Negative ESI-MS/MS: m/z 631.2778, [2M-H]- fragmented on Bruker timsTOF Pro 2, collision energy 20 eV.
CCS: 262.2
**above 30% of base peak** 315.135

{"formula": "C17H20N2O4", "fragments": "315.135 C17H19N2O4-", "groups": "carboxylic acid, amide, benzene ring, piperidine", "smiles": "O=C(O)c1ccc(C(=O)NC2CCN(C(=O)C3CC3)CC2)cc1"}
